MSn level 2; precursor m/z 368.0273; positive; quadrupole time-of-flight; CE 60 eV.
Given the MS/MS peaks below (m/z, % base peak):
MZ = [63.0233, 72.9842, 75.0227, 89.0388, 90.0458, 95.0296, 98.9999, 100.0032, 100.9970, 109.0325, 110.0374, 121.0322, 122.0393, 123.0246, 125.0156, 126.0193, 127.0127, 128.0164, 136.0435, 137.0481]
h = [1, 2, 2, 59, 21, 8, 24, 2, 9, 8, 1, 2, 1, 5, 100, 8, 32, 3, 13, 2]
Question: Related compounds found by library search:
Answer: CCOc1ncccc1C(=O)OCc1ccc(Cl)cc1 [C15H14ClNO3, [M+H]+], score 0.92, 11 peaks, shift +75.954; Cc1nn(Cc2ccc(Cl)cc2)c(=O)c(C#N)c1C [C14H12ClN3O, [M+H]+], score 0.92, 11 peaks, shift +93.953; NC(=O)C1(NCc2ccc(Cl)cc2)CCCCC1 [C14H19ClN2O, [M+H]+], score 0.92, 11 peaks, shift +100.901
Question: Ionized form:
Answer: [M+H]+
Question: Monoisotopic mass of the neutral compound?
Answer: 367.0194
Question: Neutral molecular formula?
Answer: C15H11ClFN3O3S
Question: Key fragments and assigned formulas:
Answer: 125.0156 C7H6Cl+; 95.0296 C6H4F+; 89.0388 C7H5+
Question: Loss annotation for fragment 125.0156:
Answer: C8H6FN3O3S
Question: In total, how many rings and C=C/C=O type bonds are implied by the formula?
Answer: 11
Question: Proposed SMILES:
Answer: c1(C)ccc(S(=O)(=O)Nc2nnc(-c3ccc(F)cc3)o2)cc1Cl
